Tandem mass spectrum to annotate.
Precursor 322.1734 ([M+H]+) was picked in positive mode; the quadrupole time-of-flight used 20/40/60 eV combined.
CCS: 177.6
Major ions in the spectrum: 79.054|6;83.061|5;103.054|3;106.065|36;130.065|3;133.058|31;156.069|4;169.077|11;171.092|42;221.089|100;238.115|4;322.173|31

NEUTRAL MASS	321.1653
PRECURSOR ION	C17H22F2N3O+
FORMULA	C17H21F2N3O
SMILES	C(c1nccn1C(F)F)C(NC(=O)CCCC)c1ccccc1
